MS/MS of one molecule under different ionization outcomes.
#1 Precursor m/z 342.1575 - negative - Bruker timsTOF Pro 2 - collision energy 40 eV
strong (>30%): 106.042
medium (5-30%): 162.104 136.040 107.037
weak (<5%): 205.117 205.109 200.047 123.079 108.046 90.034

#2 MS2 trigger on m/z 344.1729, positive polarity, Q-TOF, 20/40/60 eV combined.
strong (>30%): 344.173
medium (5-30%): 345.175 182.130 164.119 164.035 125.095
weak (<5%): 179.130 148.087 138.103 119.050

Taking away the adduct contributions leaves 343.1648 from 342.1575 as [M-H]-, 343.1656 from 344.1729 as [M+H]+.
FORMULA: C17H21N5O3
FRAGMENTS: from the [M+H]+ precursor, 179.130 C9H15N4+, 164.119 C9H14N3+, 164.035 C8H6NO3+, 148.087 C8H10N3+, 138.103 C7H12N3+
SMILES: Cc1cccc([N+](=O)[O-])c1C(=O)NC1CCc2nnc(C(C)C)n2C1
NAME: 2-methyl-6-nitro-N-[3-(propan-2-yl)-5H,6H,7H,8H-[1,2,4]triazolo[4,3-a]pyridin-6-yl]benzamide
